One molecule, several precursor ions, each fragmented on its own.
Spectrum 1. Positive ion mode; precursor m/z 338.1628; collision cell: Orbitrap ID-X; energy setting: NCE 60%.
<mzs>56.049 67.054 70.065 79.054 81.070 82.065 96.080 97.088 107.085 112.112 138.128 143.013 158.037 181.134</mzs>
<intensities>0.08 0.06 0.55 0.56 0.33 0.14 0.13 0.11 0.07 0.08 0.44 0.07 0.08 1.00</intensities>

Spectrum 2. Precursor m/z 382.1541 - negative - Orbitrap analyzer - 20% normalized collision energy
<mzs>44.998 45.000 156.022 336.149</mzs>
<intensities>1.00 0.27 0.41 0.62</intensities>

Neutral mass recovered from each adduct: 337.1555 from 338.1628 as [M+H]+, 337.1559 from 382.1541 as [M+HCOO]-.
Deduce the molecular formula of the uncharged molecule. C17H24ClN3O2
Can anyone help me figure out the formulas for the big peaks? from the [M+HCOO]- precursor, 336.149 C17H23ClN3O2-, 156.022 C7H7ClNO-
Best-matching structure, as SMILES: COc1ccc(Cl)cc1NC(=O)NC1CC2CCCC(C1)N2C
